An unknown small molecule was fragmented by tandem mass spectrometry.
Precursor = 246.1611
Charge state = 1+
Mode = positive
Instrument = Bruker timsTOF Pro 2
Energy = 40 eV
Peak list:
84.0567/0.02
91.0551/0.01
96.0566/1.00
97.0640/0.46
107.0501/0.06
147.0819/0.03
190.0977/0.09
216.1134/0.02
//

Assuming [M+H]+, subtracting the adduct gives 246.1611 - 1.0073 = 245.1538 Da for the neutral.
Candidates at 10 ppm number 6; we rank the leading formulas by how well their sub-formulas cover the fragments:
C14H19N3O +4.1 ppm, 100%
C11H20FN3O2 -0.5 ppm, 95%
C12H24NO2P -2.6 ppm, 94%
Given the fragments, C14H19N3O is the most plausible formula (+4.1 ppm; RDBE 7).
Assigned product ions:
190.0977 C10H12N3O+, loss of butene (C4H8)
107.0501 C7H7O+, loss of C7H13N3
96.0566 C4H6N3+, loss of C10H14O
Annotation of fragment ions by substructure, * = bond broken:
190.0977 *c1ccccc1OCc1ncnn1C
107.0501 *COc1ccccc1*
96.0566 *Cc1ncnn1C
Annotated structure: 5-[(2-tert-butylphenoxy)methyl]-1-methyl-1H-1,2,4-triazole (C14H19N3O), Cn1ncnc1COc1ccccc1C(C)(C)C
Positional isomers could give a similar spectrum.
